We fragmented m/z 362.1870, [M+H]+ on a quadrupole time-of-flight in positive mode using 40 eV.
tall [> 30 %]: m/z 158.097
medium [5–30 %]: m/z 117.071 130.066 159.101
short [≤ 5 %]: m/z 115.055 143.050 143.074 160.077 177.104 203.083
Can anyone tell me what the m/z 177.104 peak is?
C10H13N2O+
Substructure-indicative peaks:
130.066 = indolylmethyl (quinolinium)
What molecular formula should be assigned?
C22H23N3O2
Please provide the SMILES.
CCn1cc(CC(=O)N2CCc3c(cccc3C(N)=O)C2)c2ccccc21
